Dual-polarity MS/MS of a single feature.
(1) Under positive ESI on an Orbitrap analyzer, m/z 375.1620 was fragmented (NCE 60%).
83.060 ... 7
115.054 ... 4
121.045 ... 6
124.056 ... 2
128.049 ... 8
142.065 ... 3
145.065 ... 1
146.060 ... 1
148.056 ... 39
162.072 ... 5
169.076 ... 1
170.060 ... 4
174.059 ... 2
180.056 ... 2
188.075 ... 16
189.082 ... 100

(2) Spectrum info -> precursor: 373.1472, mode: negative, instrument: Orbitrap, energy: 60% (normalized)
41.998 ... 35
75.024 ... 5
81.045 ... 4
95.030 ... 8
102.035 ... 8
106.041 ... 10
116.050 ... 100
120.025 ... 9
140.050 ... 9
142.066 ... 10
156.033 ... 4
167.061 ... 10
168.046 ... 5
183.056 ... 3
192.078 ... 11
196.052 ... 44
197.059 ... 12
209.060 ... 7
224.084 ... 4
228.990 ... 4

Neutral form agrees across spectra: 374.1547 from 375.1620 as [M+H]+; 374.1545 from 373.1472 as [M-H]-.
Formula: C22H19FN4O
Fragments: from the [M+H]+ precursor, 189.082 C11H10FN2+; 188.075 C11H9FN2+; 148.056 C9H7FN+; 128.049 C9H6N+; 83.060 C4H7N2+
Smiles: Cn1ccnc1C(NC(=O)C1CC1c1ccc(C#N)cc1)c1ccccc1F
